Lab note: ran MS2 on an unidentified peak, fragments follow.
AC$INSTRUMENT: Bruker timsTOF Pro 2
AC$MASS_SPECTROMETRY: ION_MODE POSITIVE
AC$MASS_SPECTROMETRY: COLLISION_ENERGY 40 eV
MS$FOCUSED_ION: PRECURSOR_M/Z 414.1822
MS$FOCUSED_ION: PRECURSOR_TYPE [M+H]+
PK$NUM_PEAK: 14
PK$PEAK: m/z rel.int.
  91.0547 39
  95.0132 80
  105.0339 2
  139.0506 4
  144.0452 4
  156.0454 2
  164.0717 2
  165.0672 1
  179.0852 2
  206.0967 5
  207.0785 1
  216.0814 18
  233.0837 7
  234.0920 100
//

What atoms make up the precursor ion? C25H24N3O3+
Identify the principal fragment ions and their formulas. 234.0920 C16H12NO+, 233.0837 C16H11NO+, 216.0814 C16H10N+, 206.0967 C15H12N+, 144.0452 C9H6NO+, 139.0506 C6H7N2O2+, 95.0132 C5H3O2+, 91.0547 C7H7+
Neutral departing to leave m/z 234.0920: C9H12N2O2
What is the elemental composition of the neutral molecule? C25H23N3O3
Give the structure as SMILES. O=C(c1ccco1)N1CCN(C(=O)c2cc3ccccc3n2Cc2ccccc2)CC1
